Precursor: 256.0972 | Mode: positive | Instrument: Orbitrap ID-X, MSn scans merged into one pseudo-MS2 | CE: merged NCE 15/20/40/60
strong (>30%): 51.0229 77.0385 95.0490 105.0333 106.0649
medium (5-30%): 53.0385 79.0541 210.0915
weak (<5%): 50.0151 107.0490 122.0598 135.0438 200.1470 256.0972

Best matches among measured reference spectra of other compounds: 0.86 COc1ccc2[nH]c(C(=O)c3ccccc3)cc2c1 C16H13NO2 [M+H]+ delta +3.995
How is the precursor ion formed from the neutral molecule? [M+H]+
Which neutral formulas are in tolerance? C7H15ClFN5O2 (+0.4 ppm), C15H13NO3 (+1.5 ppm), C13H15F2NS (+2.3 ppm); 11 CHNOPSFCl formulas within 5 ppm
Formula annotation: C15H13NO3
Assigned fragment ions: 210.0915 C14H12NO+; 106.0649 C7H8N+; 105.0333 C7H5O+; 79.0541 C6H7+; 77.0385 C6H5+
List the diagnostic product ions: 105.0333 = benzoyl; 77.0385 = phenyl
Top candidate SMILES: O=C(NC(C(=O)O)c1ccccc1)c1ccccc1
